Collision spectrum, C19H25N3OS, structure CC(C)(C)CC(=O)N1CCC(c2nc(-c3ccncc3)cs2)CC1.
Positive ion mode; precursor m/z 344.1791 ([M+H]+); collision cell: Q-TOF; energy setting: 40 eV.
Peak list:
mass/charge | Abund (%) | assignment
163.033 | 4 | C8H7N2S+
189.049 | 11 | C10H9N2S+
203.065 | 4 | C11H11N2S+
229.080 | 13 | C13H13N2S+
244.091 | 11 | C13H14N3S+
246.107 | 100 | C13H16N3S+
344.181 | 10 | C19H26N3OS+
CCS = 191.2
